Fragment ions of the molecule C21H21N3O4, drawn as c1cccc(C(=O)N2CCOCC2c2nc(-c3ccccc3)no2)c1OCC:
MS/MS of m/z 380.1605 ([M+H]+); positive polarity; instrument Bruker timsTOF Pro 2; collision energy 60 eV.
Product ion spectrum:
<peaks>
(121.0292,100%)
(121.0657,23%)
(93.0345,19%)
(131.0502,18%)
(103.0554,13%)
(77.0397,7%)
(93.0712,6%)
(91.0555,6%)
(149.0605,3%)
</peaks>
Collision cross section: 191.2
